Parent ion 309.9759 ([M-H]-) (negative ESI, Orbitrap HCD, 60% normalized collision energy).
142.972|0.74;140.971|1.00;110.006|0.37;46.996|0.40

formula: C13H10ClNO2S2
smiles: O=C(O)CSc1cccnc1Sc1ccc(Cl)cc1
